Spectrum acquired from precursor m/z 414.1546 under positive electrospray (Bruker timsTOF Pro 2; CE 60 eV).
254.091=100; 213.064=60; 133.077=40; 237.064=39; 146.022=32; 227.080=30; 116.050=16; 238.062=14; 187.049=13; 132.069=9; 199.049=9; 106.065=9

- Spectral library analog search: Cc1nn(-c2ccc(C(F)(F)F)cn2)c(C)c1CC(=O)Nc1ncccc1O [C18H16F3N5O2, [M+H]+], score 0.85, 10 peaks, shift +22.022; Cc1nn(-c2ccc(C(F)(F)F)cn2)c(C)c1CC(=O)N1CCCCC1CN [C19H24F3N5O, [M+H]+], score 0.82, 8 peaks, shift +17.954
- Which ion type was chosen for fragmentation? [M+H]+
- Formula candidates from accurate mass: C21H18F3N5O (+2.4 ppm), C15H28FN3O5S2 (+4.6 ppm), C10H20F5N7O5 (+6.6 ppm), C19H27NO7S (-8.5 ppm); 143 CHNOPSFCl formulas within 10 ppm
- Formula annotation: C21H18F3N5O
- Proposed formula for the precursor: C21H19F3N5O+
- Write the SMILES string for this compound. Cc1nn(-c2ccc(C(F)(F)F)cn2)c(C)c1CC(=O)Nc1cccc2[nH]ccc12
